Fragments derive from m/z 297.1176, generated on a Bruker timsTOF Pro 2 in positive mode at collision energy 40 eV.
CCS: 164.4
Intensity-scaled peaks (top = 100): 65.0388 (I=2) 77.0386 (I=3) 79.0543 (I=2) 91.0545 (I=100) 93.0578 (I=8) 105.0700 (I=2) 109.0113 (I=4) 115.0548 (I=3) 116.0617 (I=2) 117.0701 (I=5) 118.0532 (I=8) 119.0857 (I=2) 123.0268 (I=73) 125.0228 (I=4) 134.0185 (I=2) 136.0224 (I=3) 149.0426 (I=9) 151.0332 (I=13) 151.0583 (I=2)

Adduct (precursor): [M+H]+
MolecularFormula: C16H16N4S
What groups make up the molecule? thioether; benzene ring
Which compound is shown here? 1-phenyl-5-[(3-phenylpropyl)sulfanyl]-1H-1,2,3,4-tetrazole
Structure, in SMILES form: c1ccc(CCCSc2nnnn2-c2ccccc2)cc1
